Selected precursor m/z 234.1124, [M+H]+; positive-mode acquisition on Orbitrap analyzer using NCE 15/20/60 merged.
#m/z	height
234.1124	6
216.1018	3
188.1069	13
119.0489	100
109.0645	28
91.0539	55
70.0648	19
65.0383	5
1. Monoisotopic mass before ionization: 233.1052
2. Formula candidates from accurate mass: C13H15NO3 (-0.3 ppm), C6H15N7OS (-3.2 ppm), C8H16ClN5O (+3.4 ppm), C7H16N5O2P (+4.1 ppm); 5 CHNOPSFCl formulas within 5 ppm
3. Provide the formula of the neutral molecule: C13H15NO3
4. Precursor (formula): C13H16NO3+
5. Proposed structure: Cc1cccc(C(=O)NC2(C(=O)O)CCC2)c1
